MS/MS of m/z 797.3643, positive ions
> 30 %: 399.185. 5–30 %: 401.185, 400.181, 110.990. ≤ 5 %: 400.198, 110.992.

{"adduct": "[2M+H]+", "neutral_mass": "398.1776", "formula": "C21H26N4O2S", "fragments": "399.185 C21H27N4O2S+, 110.990 C5H3OS+", "smiles": "O=C(c1ccsc1)N1CCCC(C2CCN(C(=O)c3ccnnc3)CC2)CC1", "name": "4-[1-(pyridazine-4-carbonyl)piperidin-4-yl]-1-(thiophene-3-carbonyl)azepane", "instrument": "Bruker timsTOF Pro 2", "collision_energy": "stepped 20/40/60 eV", "ccs": "265.7"}
